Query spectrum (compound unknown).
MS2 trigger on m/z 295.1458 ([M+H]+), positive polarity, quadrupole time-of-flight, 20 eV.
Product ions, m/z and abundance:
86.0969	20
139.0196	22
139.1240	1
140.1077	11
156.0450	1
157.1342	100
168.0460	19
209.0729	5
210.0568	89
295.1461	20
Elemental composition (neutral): C15H19FN2O3. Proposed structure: O=C(CCNC(=O)c1ccc(F)cc1O)NC1CCCC1.
